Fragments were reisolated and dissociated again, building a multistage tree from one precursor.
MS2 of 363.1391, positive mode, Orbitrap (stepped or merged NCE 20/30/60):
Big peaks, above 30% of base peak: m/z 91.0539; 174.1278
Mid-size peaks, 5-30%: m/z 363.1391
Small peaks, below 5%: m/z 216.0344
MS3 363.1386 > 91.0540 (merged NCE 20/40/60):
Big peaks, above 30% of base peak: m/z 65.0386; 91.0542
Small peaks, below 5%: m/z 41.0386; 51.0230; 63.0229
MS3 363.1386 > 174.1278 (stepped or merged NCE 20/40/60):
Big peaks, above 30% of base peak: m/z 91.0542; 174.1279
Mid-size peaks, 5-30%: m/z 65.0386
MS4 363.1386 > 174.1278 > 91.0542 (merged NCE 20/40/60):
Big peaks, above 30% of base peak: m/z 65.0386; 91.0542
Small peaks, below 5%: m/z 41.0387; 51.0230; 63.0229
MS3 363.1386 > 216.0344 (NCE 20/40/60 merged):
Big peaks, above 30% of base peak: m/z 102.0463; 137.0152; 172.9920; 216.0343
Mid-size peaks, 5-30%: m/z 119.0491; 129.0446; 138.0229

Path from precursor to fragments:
C20H25Cl2N2+ -(C13H18Cl2N2)-> C7H7+
C20H25Cl2N2+ -(C8H9Cl2N)-> C12H16N+ -(C5H9N)-> C7H7+
C20H25Cl2N2+ -(C10H13N)-> C10H12Cl2N+
{"adduct": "[M+H]+", "formula": "C20H24Cl2N2", "smiles": "Clc1ccc(CCNC2CCN(Cc3ccccc3)CC2)c(Cl)c1", "name": "NAE-IN-M22"}
